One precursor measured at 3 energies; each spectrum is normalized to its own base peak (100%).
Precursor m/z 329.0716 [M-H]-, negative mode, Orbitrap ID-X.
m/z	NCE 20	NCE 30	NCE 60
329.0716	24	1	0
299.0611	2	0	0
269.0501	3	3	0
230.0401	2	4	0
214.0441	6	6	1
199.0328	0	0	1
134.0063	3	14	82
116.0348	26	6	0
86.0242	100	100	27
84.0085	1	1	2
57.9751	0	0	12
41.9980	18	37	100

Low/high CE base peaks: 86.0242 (C3H4NO2-) / 41.9980 (CNO-).
Q: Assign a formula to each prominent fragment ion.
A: 134.0063 C7H4NS-, 116.0348 C4H6NO3-, 86.0242 C3H4NO2-, 41.9980 CNO-
Q: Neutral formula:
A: C15H14N4O3S
Q: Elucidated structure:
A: s1c(-c2nccnc2C(=O)NC(CO)CO)nc2ccccc12
